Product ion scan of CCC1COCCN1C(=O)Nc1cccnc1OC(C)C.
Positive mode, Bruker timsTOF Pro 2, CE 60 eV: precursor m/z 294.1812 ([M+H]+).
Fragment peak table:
70.030 / 12 = C3H4NO+ | 81.046 / 49 = C4H5N2+ | 82.029 / 3 = C4H4NO+ | 88.040 / 4 = C3H6NO2+ | 91.030 / 95 = C5H3N2+ | 109.040 / 33 = C5H5N2O+ | 116.108 / 12 = C6H14NO+ | 119.025 / 100 = C6H3N2O+ | 137.035 / 93 = C6H5N2O2+
CCS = 172.5
